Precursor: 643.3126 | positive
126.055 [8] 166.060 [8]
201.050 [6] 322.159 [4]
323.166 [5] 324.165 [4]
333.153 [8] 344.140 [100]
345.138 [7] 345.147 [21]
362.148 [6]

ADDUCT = [2M+H]+
NEUTRAL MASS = 321.1511
FORMULA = C16H23N3O2S
PRECURSOR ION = C32H47N6O4S2+
FRAGMENTS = 166.060 C7H8N3O2+
SMILES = S(CC1(CC=C)CCCC1)c1nnc(CN2CCCC2=O)o1
INSTRUMENT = Bruker timsTOF Pro 2
COLLISION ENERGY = 40 eV
CCS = 243.4
